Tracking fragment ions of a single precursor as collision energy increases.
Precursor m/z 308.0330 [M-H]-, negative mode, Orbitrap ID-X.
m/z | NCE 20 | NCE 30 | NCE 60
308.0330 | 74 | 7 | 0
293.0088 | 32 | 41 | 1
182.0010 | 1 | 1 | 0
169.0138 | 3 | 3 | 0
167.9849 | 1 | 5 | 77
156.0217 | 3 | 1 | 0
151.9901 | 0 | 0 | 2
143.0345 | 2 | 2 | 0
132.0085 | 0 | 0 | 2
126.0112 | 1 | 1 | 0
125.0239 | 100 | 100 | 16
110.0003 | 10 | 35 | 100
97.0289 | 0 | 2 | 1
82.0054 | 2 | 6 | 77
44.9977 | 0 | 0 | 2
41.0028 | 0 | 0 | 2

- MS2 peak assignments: 293.0088 C13H8ClNO5-, 167.9849 C7H3ClNO2-, 125.0239 C6H5O3-
- Based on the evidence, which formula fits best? C14H12ClNO5
- Propose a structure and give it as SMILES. COc1ccc(NC(=O)c2cc(=O)c(OC)co2)cc1Cl
